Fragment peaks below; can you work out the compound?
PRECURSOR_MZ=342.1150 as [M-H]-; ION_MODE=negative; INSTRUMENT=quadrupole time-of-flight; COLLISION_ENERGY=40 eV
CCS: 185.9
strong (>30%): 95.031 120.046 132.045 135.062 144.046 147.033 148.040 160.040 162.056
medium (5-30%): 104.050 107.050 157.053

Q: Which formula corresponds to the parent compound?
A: C19H18FNO4
Q: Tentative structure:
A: C(=O)(O)c1ccc(CNC(=O)C2(c3ccc(F)cc3)CC2)cc1OC
Q: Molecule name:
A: 4-({[1-(4-fluorophenyl)cyclopropyl]formamido}methyl)-2-methoxybenzoic acid
